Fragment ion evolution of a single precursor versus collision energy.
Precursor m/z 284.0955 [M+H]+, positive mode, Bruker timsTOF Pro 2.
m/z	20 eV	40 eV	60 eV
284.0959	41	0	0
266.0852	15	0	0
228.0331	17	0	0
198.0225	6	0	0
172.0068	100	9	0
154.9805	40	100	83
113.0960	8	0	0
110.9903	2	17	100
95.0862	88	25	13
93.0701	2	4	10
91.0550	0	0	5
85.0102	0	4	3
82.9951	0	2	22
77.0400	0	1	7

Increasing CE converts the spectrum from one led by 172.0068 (C6H6NO3S+) to one led by 110.9903 (C5H3OS+).
{"fragments": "266.0852 C13H16NO3S+, 228.0331 C9H10NO4S+, 172.0068 C6H6NO3S+, 154.9805 C6H3O3S+, 110.9903 C5H3OS+, 95.0862 C7H11+, 93.0701 C7H9+, 82.9951 C4H3S+", "formula": "C13H17NO4S", "name": "5-[(2-ethyloxan-4-yl)carbamoyl]thiophene-2-carboxylic acid", "smiles": "CCC1CC(NC(=O)c2ccc(C(=O)O)s2)CCO1"}
